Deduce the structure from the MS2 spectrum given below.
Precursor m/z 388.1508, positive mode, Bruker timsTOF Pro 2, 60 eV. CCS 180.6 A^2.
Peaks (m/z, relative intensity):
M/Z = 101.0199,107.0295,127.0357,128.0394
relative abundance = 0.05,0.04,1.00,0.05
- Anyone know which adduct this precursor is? [M+H]+
- MONOISOTOPIC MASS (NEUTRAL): 387.1428
- Composition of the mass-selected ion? C17H24F2N3O3S+
- What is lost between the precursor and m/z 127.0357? C10H19N3O3S
- What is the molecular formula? C17H23F2N3O3S
- Determine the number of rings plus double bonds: 7
- Does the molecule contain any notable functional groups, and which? amide; tertiary amine; sulfonamide; benzene ring; piperazine; aryl fluoride
- Name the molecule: 2-{cyclopropyl[(2,4-difluorophenyl)methyl]amino}-1-(4-methanesulfonylpiperazin-1-yl)ethan-1-one
- Elucidated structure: CS(=O)(=O)N1CCN(C(=O)CN(Cc2ccc(F)cc2F)C2CC2)CC1
